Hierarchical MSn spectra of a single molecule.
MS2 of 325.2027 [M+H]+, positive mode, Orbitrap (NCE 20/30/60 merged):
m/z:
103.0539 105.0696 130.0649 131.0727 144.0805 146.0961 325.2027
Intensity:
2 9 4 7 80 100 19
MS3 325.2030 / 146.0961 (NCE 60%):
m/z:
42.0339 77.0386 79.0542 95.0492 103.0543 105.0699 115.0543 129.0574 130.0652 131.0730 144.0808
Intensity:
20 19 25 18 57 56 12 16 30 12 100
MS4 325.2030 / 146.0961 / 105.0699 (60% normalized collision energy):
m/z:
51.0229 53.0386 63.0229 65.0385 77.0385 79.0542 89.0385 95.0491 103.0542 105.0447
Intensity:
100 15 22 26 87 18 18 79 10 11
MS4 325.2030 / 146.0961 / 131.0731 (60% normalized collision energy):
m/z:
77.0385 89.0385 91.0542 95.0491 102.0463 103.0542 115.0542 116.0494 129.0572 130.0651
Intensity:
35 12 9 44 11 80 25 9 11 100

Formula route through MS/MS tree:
C19H25N4O+, minus C9H13N3O gives C10H12N+, minus C2H3N gives C8H9+
C19H25N4O+, minus C9H13N3O gives C10H12N+, minus CH3 gives C9H9N+
Formula	C19H24N4O
Smiles	CN1Cc2ccccc2C(NC(=O)c2ccnn2C2CCCC2)C1
